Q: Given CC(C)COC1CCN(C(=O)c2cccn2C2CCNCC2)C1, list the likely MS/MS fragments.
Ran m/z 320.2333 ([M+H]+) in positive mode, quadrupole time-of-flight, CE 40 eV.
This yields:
70.066; 3 C4H8N+
80.050; 6 C5H6N+
82.066; 100 C5H8N+
84.082; 7 C5H10N+
86.024; 3
94.030; 5 C5H4NO+
96.045; 8 C5H6NO+
114.056; 4 C5H8NO2+
144.139; 8 C8H18NO+
177.103; 11 C10H13N2O+
CCS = 180.0
